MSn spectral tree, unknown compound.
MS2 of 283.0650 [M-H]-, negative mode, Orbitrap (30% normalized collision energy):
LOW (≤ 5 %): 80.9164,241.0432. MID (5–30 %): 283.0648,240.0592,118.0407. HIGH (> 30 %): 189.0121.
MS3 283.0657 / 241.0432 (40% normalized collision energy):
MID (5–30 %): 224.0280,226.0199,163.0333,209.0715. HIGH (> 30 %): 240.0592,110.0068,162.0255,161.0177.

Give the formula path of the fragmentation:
C14H11N4OS-, minus CH2N2 gives C13H9N2OS-
1. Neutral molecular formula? C14H12N4OS
2. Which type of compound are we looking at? Benzodiazines
3. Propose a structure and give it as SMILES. Cc1ccc2[nH]c(N)nc(=O)c2c1Sc1ccncc1
4. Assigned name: Nolatrexed
